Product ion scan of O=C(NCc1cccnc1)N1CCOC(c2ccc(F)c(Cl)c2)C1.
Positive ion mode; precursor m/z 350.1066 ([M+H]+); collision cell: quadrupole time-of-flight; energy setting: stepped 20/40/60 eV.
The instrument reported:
# Dominant
135.056 / 350.107
# Intermediate
93.058 / 216.059
# Minor
92.050
